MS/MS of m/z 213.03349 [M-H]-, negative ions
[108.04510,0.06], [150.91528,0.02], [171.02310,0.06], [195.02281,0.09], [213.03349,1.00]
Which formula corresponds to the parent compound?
C8H10N2O3S
What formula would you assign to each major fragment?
195.02281 C8H7N2O2S-, 171.02310 C6H7N2O2S-
NEUTRAL_LOSSES:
H2O (water) to 195.02281, C2H2O (ketene) to 171.02310
RDB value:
5
To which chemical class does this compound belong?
Benzenesulfonamides
Connectivity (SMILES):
CC(=O)NS(=O)(=O)c1ccc(N)cc1
Name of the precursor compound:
sulfacetamide
Instrument:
Orbitrap ID-X
CE:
20% (normalized)
